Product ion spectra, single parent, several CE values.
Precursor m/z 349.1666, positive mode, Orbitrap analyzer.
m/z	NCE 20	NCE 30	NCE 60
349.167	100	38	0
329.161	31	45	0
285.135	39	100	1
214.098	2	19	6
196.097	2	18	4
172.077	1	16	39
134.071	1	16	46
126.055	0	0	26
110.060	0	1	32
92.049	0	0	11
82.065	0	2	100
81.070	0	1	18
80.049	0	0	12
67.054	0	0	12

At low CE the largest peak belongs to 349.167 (C17H22FN4O3+); by high CE, 82.065 (C5H8N+) is largest.
Adduct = [M+H]+
Formula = C17H21FN4O3
Smiles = Cc1cccc(-c2noc(CC3CCN(C(=O)OCCF)CC3)n2)n1
